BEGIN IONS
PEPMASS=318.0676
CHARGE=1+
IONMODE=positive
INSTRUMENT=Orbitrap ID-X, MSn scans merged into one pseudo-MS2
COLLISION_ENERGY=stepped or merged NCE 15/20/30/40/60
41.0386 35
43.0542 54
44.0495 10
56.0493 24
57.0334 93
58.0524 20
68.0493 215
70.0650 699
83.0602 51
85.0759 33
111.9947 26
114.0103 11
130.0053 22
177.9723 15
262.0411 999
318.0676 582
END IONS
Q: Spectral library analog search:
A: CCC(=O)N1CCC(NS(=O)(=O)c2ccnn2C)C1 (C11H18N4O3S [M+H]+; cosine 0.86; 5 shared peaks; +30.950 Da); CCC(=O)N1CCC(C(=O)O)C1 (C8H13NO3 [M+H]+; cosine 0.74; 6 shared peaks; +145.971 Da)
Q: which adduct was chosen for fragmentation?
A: [M+H]+
Q: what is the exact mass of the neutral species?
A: 317.0601
Q: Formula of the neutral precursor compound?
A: C12H16ClN3O3S
Q: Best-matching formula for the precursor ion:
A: C12H17ClN3O3S+
Q: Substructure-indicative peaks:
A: 70.0650 = pyrrolinium (proline/pyrrolidine immonium)
Q: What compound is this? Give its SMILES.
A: CCC(=O)N1CCC(NS(=O)(=O)c2cncc(Cl)c2)C1
